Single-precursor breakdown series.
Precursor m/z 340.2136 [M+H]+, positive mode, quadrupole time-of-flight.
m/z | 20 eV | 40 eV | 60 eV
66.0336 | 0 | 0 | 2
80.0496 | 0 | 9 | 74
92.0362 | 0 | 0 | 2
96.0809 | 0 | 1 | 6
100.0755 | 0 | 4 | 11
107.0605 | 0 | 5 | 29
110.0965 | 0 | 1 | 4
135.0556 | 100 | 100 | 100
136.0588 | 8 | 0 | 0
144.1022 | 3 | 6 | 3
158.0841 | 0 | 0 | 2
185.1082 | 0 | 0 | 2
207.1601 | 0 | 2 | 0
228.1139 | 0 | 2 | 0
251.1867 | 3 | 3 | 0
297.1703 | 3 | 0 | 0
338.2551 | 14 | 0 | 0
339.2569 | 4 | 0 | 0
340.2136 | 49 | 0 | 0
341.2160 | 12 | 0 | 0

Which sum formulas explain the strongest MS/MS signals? 135.0556 C7H7N2O+, 107.0605 C6H7N2+, 100.0755 C5H10NO+, 80.0496 C5H6N+. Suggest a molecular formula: C19H25N5O. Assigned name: N-methyl-N-{[(2R,3S)-1-methyl-2-(pyridin-3-yl)pyrrolidin-3-yl]methyl}-6-(methylamino)pyridine-3-carboxamide. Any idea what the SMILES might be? CNc1ccc(C(=O)N(C)CC2CCN(C)C2c2cccnc2)cn1.
